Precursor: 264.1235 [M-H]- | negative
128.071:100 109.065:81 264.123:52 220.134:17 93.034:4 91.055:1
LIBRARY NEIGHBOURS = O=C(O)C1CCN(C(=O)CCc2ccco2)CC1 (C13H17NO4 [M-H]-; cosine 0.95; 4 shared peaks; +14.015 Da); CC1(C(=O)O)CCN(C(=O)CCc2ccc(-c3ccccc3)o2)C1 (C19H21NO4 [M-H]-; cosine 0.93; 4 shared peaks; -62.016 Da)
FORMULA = C14H19NO4
PRECURSOR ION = C14H18NO4-
FRAGMENTS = 220.134 C13H18NO2-; 128.071 C6H10NO2-; 109.065 C7H9O-; 93.034 C6H5O-
SMILES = Cc1ccc(CCC(=O)N2CCCC(C(=O)O)C2)o1
INSTRUMENT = Bruker timsTOF Pro 2
COLLISION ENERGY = 20/40/60 eV combined
CCS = 186.0
